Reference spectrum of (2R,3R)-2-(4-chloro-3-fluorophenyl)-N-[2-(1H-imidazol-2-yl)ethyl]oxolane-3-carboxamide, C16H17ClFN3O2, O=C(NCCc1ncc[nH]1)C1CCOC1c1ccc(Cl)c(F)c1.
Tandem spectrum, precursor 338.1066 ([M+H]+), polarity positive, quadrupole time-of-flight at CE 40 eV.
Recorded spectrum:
faint at m/z 252.071.
moderate at m/z 82.053 [C4H6N2+]; 112.088 [C5H10N3+].
intense at m/z 95.061 [C5H7N2+]; 138.067.
